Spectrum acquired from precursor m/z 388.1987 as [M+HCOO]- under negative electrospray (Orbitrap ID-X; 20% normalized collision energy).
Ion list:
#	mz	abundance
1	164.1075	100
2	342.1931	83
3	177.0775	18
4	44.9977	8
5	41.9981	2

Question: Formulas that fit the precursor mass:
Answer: C18H25N5O2 (-1.0 ppm), C13H26ClN9 (+1.5 ppm), C11H30FN7S2 (+4.9 ppm); 15 CHNOPSFCl formulas within 5 ppm
Question: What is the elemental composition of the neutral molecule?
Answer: C18H25N5O2
Question: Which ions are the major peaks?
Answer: 342.1931 C18H24N5O2-; 177.0775 C8H9N4O-; 164.1075 C10H14NO-
Question: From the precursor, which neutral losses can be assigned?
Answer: CH2O2 (formic acid from the adduct) to 342.1931
Question: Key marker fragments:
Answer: 41.9981 = cyanate
Question: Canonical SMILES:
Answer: Cc1nc2n(n1)CC(NC(=O)Nc1cccc(OCC(C)C)c1)CC2
